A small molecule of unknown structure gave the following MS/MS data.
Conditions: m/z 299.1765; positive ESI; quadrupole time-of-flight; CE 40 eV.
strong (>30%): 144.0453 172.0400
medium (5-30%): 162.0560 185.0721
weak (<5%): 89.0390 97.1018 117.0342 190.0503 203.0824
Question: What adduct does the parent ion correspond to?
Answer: [M+H]+
Question: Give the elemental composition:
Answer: C18H22N2O2
Question: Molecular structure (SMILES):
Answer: CC1CCCCC1N(C)C(=O)c1cc2ccccc2c(=O)[nH]1
Question: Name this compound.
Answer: N-methyl-N-(2-methylcyclohexyl)-1-oxo-1,2-dihydroisoquinoline-3-carboxamide
